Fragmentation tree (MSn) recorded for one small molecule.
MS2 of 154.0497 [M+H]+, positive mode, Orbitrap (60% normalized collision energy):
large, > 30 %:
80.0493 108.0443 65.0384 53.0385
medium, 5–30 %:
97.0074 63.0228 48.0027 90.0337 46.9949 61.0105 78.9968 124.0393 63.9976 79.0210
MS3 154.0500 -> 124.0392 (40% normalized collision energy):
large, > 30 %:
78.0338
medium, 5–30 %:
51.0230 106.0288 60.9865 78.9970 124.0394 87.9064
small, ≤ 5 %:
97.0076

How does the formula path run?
C7H8NO3+ -(CH2O)-> C6H6NO2+
{"formula": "C7H7NO3", "class": "Benzenoids > Benzene and substituted derivatives > Benzoic acids and derivatives", "name": "3-Amino-4-hydroxybenzoic acid", "smiles": "Nc1cc(C(=O)O)ccc1O", "reported_from": "Streptomyces griseus"}
